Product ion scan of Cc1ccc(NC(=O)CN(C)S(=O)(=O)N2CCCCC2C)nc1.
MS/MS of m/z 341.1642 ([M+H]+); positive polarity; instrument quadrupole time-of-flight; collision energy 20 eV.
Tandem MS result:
peaks = [(100.113, 6, "C6H14N+"), (119.061, 5, "C7H7N2+"), (149.072, 2, "C8H9N2O+"), (171.023, 8), (178.098, 11, "C9H12N3O+"), (205.101, 5, "C8H17N2O2S+"), (214.065, 10, "C8H12N3O2S+"), (242.060, 100, "C9H12N3O3S+"), (341.165, 43, "C15H25N4O3S+")]
